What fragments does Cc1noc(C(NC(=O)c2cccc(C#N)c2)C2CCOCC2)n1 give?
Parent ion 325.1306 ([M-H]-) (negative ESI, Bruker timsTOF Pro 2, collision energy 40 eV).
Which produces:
102.0351[100]; 108.0448[3]; 110.0359[11]; 110.0613[9]; 127.0307[2];
145.0417[11]; 156.0330[91]; 179.0809[2]; 183.0560[4]; 211.0897[16];
241.0985[10]
Ion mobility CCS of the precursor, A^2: 183.9
